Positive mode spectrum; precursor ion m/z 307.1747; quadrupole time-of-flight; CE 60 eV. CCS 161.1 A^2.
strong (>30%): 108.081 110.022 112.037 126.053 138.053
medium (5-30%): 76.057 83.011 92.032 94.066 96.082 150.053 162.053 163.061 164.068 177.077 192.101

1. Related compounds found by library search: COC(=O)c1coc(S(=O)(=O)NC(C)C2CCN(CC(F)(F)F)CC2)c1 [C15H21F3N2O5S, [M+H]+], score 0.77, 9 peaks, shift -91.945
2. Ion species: [M+H]+
3. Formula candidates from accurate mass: C15H25ClF2N2 (0.0 ppm), C10H22F4N4O2 (-1.5 ppm), C13H21F3N4O (+2.2 ppm), C9H23N8O2P (-2.4 ppm), C18H26O2S (+6.8 ppm); 17 CHNOPSFCl formulas within 10 ppm
4. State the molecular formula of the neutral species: C13H21F3N4O
5. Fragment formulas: 192.101 C9H13F3N+, 164.068 C7H9F3N+, 138.053 C5H7F3N+, 126.053 C4H7F3N+, 112.037 C3H5F3N+, 110.022 C3H3F3N+, 92.032 C3H4F2N+, 83.011 C2H2F3+
6. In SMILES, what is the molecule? Cc1noc(CNC(C)C2CCN(CC(F)(F)F)CC2)n1
7. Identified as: [(3-methyl-1,2,4-oxadiazol-5-yl)methyl]({1-[1-(2,2,2-trifluoroethyl)piperidin-4-yl]ethyl})amine
